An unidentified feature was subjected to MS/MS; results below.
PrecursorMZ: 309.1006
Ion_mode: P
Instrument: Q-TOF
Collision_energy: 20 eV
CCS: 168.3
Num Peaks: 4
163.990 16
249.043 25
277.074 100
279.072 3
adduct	[M+H]+
neutral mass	308.0928
precursor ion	C15H18ClN2O3+
fragments	277.074 C14H14ClN2O2+; 249.043 C12H10ClN2O2+; 163.990 C8H3ClNO+
neutral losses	CH4O (methanol) to 277.074
formula	C15H17ClN2O3
rdbe	8
groups	amide, methoxy, nitrile, benzene ring, morpholine, aryl chloride
smiles	c1cc(C#N)cc(C(=O)N2CCOCC2CCOC)c1Cl
name	4-chloro-3-[3-(2-methoxyethyl)morpholine-4-carbonyl]benzonitrile
